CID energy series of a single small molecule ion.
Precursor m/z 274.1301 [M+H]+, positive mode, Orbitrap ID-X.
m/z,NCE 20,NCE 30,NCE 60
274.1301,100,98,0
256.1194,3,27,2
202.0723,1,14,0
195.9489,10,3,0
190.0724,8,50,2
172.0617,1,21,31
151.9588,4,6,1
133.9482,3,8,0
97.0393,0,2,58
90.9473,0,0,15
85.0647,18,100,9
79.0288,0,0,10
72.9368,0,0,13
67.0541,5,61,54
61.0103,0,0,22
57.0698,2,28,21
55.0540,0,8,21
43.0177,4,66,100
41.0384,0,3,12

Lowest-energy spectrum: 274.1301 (C13H16N5O2+) on top. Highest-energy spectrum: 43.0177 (C2H3O+) on top.
Fragments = 256.1194 C13H14N5O+, 202.0723 C9H8N5O+, 190.0724 C8H8N5O+, 172.0617 C8H6N5+, 85.0647 C5H9O+, 79.0288 C4H3N2+, 67.0541 C5H7+, 57.0698 C4H9+
Formula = C13H15N5O2
Smiles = C1COC(Cn2cc(NC(=O)c3cnccn3)cn2)C1
